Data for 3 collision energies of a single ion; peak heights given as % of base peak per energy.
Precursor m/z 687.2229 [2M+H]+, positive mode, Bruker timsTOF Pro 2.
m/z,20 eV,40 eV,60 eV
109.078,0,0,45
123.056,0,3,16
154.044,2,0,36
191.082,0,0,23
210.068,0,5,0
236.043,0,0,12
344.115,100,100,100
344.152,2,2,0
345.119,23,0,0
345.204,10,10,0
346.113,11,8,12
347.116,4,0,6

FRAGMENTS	344.115 C18H19ClN3O2+; 191.082 C10H11N2O2+; 154.044 C8H9ClN+; 123.056 C6H7N2O+; 109.078 C6H9N2+
FORMULA	C18H18ClN3O2
SMILES	CN1C(=O)CC(C(=O)NCc2cccnc2)C1c1cccc(Cl)c1
